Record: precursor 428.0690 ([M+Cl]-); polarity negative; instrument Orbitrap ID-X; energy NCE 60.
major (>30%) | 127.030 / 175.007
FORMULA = C20H16ClN5O2
CLASS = Benzene and substituted derivatives / Benzonitriles
SMILES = Cc1c(NC(c2nnc(-c3ccc(C#N)cc3)o2)C(C)O)ccc(C#N)c1Cl
